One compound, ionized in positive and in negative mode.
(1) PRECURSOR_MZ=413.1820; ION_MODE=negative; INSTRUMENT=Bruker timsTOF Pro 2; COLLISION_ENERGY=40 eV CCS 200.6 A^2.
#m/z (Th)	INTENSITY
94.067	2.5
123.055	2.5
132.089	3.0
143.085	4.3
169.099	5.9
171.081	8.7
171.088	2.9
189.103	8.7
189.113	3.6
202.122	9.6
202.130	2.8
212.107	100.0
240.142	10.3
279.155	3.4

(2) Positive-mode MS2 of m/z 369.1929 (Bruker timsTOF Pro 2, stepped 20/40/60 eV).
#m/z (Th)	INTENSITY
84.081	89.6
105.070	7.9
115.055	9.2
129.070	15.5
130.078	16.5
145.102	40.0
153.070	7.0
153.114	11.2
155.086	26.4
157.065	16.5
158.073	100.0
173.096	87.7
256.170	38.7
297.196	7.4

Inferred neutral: 368.1838 from 413.1820 as [M+HCOO]-, 368.1856 from 369.1929 as [M+H]+
Formula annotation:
C20H24N4O3
Main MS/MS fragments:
from the [M+H]+ precursor, 256.170 C17H22NO+, 173.096 C12H13O+, 155.086 C12H11+, 145.102 C11H13+, 84.081 C5H10N+
Structure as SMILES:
Cc1ccc(C2CC2C(=O)N2CCCC(n3cc(C(=O)O)nn3)C2)cc1C
